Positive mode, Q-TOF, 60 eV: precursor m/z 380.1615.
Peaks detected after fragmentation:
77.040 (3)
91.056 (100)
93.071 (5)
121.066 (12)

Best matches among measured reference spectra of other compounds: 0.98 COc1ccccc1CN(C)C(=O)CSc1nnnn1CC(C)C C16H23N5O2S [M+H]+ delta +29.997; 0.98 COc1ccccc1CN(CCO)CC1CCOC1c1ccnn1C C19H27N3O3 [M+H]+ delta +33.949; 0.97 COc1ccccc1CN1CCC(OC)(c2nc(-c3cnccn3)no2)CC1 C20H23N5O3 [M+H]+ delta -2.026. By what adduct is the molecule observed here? [M+H]+. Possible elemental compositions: C12H23FN7O4P (+2.4 ppm), C21H21N3O4 (+2.7 ppm), C12H20F3N9S (+7.3 ppm), C15H26ClN3O6 (+8.5 ppm), C11H22F5N7S (-9.3 ppm); 90 CHNOPSFCl formulas within 10 ppm. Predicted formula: C21H21N3O4. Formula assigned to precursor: C21H22N3O4+. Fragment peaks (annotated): 121.066 C8H9O+, 93.071 C7H9+, 91.056 C7H7+, 77.040 C6H5+. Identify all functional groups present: amide, methoxy, benzene ring. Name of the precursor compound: N-[(2-methoxyphenyl)methyl]-6-oxo-1-(2-phenoxyethyl)-1,6-dihydropyridazine-3-carboxamide. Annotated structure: COc1ccccc1CNC(=O)c1ccc(=O)n(CCOc2ccccc2)n1.
